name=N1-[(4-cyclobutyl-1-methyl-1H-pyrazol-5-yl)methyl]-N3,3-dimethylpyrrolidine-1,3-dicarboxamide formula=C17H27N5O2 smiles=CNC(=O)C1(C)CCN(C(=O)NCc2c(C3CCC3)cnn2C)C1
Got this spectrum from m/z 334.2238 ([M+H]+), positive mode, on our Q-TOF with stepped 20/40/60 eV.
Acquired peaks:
m/z (Th)	relative abundance
84.081	91
94.066	67
109.077	69
121.077	703
137.108	264
149.108	1000
169.098	83
334.225	75
